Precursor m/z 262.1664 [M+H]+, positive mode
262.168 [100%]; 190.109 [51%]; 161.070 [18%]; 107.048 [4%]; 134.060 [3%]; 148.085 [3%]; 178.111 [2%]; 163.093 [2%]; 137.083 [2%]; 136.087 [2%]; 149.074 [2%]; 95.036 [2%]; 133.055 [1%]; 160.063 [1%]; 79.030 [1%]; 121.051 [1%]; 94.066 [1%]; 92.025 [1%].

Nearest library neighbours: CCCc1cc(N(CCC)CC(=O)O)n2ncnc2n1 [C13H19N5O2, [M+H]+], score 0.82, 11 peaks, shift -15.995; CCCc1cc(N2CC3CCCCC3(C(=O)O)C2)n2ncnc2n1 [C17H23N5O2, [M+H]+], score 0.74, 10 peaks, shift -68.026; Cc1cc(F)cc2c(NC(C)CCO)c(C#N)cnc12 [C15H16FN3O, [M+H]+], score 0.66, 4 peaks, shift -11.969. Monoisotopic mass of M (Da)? 261.1590. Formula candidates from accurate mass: C13H19N5O (+0.6 ppm), C13H27NS2 (+2.4 ppm), C10H20FN5O2 (-3.8 ppm); 7 CHNOPSFCl formulas within 10 ppm. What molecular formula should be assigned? C13H19N5O. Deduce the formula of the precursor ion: C13H20N5O+. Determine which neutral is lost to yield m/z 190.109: C4H8O. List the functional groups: alcohol; pyrimidine. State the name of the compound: 3-ethyl-1-{5-propyl-[1,2,4]triazolo[1,5-a]pyrimidin-7-yl}azetidin-3-ol. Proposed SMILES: CCCc1cc(N2CC(O)(CC)C2)n2ncnc2n1. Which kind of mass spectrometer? Bruker timsTOF Pro 2. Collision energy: stepped 20/40/60 eV. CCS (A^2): 164.2.
